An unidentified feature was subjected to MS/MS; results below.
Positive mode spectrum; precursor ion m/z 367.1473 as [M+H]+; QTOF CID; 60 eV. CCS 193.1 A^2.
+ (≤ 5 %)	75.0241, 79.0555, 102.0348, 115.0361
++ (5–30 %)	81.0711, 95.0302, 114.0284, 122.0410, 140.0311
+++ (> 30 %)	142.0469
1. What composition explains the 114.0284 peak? C6H4F2+
2. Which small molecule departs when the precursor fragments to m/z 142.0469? C11H15NO4
3. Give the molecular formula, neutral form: C18H20F2N2O4
4. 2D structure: O=C(O)C1CCC(NC(=O)C2CC(=O)N(c3ccc(F)cc3F)C2)CC1
